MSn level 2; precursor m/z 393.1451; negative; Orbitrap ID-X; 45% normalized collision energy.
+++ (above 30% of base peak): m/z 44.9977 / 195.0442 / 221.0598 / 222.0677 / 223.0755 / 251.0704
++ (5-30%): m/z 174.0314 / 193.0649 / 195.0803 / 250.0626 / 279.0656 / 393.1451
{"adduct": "[M-H]-", "formula": "C22H22N2O5", "smiles": "CN(C)CCN1C(=O)C(=O)C(=C(O)c2ccccc2)C1c1ccc2c(c1)OCO2"}
